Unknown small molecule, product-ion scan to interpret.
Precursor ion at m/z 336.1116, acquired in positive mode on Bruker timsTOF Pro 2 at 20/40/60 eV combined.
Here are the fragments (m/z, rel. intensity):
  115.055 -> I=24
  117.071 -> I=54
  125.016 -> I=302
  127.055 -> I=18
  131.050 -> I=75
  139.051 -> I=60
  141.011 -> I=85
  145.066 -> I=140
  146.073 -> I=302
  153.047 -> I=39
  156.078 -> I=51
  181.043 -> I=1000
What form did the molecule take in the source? [M+H]+
Elemental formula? C16H18ClN3O3
Proposed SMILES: Cc1noc(CCC(=O)NC2CCCOc3cc(Cl)ccc32)n1
What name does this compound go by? N-(8-chloro-2,3,4,5-tetrahydro-1-benzoxepin-5-yl)-3-(3-methyl-1,2,4-oxadiazol-5-yl)propanamide
